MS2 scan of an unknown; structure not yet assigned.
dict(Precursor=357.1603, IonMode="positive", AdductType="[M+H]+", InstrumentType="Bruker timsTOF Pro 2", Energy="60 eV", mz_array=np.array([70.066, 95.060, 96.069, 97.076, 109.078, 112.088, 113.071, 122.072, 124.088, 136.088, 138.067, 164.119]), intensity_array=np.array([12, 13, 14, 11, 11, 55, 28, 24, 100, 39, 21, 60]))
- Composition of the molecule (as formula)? C15H24N4O4S
- Best-matching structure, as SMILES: Cc1cc(N2CCCC(NS(=O)(=O)C3CCOCC3)C2=O)n(C)n1
